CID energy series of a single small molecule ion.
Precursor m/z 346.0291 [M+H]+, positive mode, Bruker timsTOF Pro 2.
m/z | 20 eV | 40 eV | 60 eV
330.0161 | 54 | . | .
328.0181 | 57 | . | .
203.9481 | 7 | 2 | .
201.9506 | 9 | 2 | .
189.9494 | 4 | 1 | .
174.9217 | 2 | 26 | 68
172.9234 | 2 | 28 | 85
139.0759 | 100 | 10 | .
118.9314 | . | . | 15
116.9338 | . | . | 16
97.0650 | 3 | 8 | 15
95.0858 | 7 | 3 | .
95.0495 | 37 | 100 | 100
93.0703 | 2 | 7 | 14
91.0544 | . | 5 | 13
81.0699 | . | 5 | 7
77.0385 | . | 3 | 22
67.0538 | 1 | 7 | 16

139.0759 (C8H11O2+) dominates at low energy and 95.0495 (C6H7O+) at high energy.
Fragments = 328.0181 C13H15BrNO4+; 172.9234 C5H2BrO2+; 139.0759 C8H11O2+; 116.9338 C3H2Br+; 97.0650 C6H9O+; 95.0495 C6H7O+; 93.0703 C7H9+; 91.0544 C7H7+
Formula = C13H16BrNO5
Smiles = O=C(NCC(C(=O)O)C1CCOCC1)c1ccc(Br)o1
